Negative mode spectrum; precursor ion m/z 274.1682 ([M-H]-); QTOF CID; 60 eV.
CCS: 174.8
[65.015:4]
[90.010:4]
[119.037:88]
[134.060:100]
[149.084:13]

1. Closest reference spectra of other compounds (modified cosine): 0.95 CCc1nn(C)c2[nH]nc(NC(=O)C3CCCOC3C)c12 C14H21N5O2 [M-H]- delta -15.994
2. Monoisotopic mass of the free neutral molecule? 275.1746
3. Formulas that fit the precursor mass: C14H21N5O (+3.1 ppm), C14H29NS2 (+4.8 ppm), C9H21F4N5 (+7.9 ppm), C11H25N5OS (-9.1 ppm); 8 CHNOPSFCl formulas within 10 ppm
4. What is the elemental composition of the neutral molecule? C14H21N5O
5. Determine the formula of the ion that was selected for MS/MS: C14H20N5O-
6. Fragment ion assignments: 149.084 C7H9N4-, 119.037 C5H3N4-
7. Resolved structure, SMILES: CCc1nn(C)c2[nH]nc(NC(=O)C3CCCCC3)c12
